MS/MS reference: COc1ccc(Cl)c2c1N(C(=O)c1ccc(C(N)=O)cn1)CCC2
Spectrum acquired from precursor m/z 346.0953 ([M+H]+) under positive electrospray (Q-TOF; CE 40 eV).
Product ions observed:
Abundant [30-100%]: 121.040 [C6H5N2O+]
Less abundant [5-30%]: 78.034 [C5H4N+] 139.050 149.035 [C7H5N2O2+] 182.037 [C9H9ClNO+] 196.053 [C10H11ClNO+] 197.060 294.087 [C16H12N3O3+] 295.095 [C16H13N3O3+]
Low abundance [0-5%]: 160.076 [C10H10NO+] 310.119 [C17H16N3O3+]
